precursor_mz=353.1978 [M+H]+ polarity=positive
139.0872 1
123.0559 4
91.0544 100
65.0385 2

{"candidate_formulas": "C20H24N4O2 (+1.7 ppm), C16H29FO7 (+2.2 ppm), C19H28O6 (+5.5 ppm), C20H29FO2S (+9.4 ppm); 42 CHNOPSFCl formulas within 10 ppm", "formula": "C20H24N4O2", "smiles": "CCc1c(C(=O)N2CCCC3C(=O)NCC32)cnn1Cc1ccccc1", "name": "(4aR,7aS)-1-(1-benzyl-5-ethyl-1H-pyrazole-4-carbonyl)-octahydro-1H-pyrrolo[3,4-b]pyridin-5-one", "instrument": "Bruker timsTOF Pro 2", "collision_energy": "40 eV", "ccs": "191.6"}
